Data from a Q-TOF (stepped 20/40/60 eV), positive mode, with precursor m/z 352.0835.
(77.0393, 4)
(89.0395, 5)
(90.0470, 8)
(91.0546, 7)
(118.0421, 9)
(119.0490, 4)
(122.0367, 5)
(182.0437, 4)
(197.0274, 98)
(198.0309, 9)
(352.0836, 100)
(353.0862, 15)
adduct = [M+H]+
candidate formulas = C14H16F3NO4S (+2.9 ppm), C17H13ClF3N3 (+3.5 ppm), C13H22NO4PS2 (+9.8 ppm); 105 CHNOPSFCl formulas within 10 ppm
formula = C14H16F3NO4S
fragments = 91.0546 C7H7+; 90.0470 C4H7FO+; 89.0395 C4H6FO+
name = 1-(3-methanesulfonyl-4-methylbenzoyl)-3-(trifluoromethyl)pyrrolidin-3-ol
smiles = Cc1ccc(C(=O)N2CCC(O)(C(F)(F)F)C2)cc1S(C)(=O)=O
